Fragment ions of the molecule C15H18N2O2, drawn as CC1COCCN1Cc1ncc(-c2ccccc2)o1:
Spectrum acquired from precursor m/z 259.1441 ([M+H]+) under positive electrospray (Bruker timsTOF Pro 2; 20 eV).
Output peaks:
INTERMEDIATE, 5–30 %: m/z 103.0543, 259.1450 [C15H19N2O2+]
DOMINANT, > 30 %: m/z 158.0608 [C10H8NO+], 114.0918 [C6H12NO+]
CCS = 162.9
